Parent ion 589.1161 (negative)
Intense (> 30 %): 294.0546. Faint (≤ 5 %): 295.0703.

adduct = [2M-H]-
formula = C12H13N3O4S
instrument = Bruker timsTOF Pro 2
collision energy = 20 eV
ccs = 225.0
